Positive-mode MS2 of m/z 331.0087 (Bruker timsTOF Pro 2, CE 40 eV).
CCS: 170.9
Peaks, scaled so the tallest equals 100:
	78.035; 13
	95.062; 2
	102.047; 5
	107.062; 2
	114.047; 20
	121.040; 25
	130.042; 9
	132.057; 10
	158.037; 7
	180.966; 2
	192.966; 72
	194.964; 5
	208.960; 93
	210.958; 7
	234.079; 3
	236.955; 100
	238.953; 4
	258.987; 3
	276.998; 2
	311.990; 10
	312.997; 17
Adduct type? [M+H]+
The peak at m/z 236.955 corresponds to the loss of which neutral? C5H6N2
Based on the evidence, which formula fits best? C15H11BrN2O2
Note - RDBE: 11
Functional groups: amide; benzene ring; pyridine; aryl bromide
Any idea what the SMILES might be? n1ccccc1NC(=O)C1=Cc2cc(Br)ccc2OC1
